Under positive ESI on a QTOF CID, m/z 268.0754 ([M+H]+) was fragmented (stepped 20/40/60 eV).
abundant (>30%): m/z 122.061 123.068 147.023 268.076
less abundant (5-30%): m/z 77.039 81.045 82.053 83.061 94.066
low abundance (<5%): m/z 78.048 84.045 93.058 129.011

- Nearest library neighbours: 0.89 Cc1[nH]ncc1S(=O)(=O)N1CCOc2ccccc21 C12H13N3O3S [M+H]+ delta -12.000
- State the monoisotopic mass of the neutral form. 267.0678
- Formulas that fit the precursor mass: C11H13N3O3S (+1.4 ppm), C10H15ClFNO4 (+2.8 ppm), C8H11F2N3O5 (+5.4 ppm), C6H13F4N3O2S (+6.2 ppm), C13H14ClNO3 (+7.1 ppm); 28 CHNOPSFCl formulas within 10 ppm
- Proposed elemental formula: C11H13N3O3S
- Moieties: phenol, aniline nitrogen, sulfonamide, benzene ring, pyrazole
- What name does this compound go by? N-(2-hydroxy-3-methylphenyl)-1-methyl-1H-pyrazole-4-sulfonamide
- Resolved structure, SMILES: Cc1cccc(NS(=O)(=O)c2cnn(C)c2)c1O
